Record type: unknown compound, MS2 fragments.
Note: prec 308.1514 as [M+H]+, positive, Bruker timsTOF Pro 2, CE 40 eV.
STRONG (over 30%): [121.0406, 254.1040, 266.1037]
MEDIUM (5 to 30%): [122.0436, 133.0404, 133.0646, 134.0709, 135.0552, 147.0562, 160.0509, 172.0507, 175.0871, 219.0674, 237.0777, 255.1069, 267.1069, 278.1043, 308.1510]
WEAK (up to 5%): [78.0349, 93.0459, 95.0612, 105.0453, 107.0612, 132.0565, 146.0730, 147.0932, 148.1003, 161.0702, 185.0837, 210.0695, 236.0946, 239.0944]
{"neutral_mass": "307.1433", "precursor_ion": "C17H18N5O+", "fragments": "266.1037 C14H12N5O+; 254.1040 C13H12N5O+; 121.0406 C6H5N2O+", "formula": "C17H17N5O", "rdbe": "12", "groups": "amide, aniline nitrogen, benzene ring, pyridine, imidazole", "smiles": "O=C(Nc1ccc2nc[nH]c2c1)c1ccc(NCC2CC2)nc1"}
